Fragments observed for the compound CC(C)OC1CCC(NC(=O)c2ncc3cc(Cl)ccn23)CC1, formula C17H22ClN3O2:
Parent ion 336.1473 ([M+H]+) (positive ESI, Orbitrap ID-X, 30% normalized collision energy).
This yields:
LARGE: 81.0697 196.0271 197.0111
MEDIUM: 179.0008 276.0898
SMALL: 79.0541
